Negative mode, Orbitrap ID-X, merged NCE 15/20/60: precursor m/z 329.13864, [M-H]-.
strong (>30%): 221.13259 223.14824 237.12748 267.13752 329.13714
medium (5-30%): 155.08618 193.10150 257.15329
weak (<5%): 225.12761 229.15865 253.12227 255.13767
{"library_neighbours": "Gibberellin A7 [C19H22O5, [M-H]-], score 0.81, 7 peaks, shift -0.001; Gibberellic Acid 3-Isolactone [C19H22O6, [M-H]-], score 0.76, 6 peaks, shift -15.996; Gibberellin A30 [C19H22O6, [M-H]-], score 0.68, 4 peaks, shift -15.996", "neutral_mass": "330.1467", "formula": "C19H22O5", "fragments": "267.13752 C18H19O2-, 257.15329 C17H21O2-, 255.13767 C17H19O2-, 237.12748 C17H17O-, 223.14824 C17H19-, 221.13259 C17H17-, 193.10150 C15H13-, 155.08618 C12H11-", "class": "Prenol lipids / Terpene lactones", "smiles": "C=C1CC23CC1CCC2C1=CC2OC(=O)C(C)(C2O)C1C3C(=O)O", "name": "13-Deoxy-Isogibberellic acid", "reported_from": "Spinacia oleracea"}
